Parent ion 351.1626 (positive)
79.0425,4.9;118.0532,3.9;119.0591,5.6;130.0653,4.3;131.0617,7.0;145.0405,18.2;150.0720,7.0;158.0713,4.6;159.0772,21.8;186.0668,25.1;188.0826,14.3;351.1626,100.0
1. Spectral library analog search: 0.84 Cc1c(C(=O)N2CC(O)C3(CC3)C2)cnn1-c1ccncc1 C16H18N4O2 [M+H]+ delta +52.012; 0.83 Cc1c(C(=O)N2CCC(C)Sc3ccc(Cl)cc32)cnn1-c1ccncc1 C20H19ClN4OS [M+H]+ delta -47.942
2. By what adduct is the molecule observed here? [M+H]+
3. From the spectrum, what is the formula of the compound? C20H19FN4O
4. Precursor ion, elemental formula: C20H20FN4O+
5. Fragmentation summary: 188.0826 C10H10N3O+, 186.0668 C10H8N3O+, 158.0713 C9H8N3+, 150.0720 C9H9FN+, 145.0405 C8H5N2O+, 130.0653 C9H8N+
6. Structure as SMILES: Cc1c(C(=O)N2CCc3cccc(F)c3C2C)cnn1-c1ccncc1
7. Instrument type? Bruker timsTOF Pro 2
8. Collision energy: 20/40/60 eV combined
9. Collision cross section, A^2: 191.4
